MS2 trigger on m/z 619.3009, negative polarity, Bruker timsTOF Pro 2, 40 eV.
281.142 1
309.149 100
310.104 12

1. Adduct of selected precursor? [2M-H]-
2. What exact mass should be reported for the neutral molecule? 310.1542
3. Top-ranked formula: C16H18N6O
4. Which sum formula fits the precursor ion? C32H35N12O2-
5. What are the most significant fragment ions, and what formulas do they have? 309.149 C16H17N6O-
6. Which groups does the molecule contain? amide; benzene ring; pyrazole
7. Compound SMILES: c1ccc(NC(=O)c2cn(C(C)C)nc2C)cc1-c1cn[nH]n1
8. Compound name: 3-methyl-1-(propan-2-yl)-N-[3-(2H-1,2,3-triazol-4-yl)phenyl]-1H-pyrazole-4-carboxamide
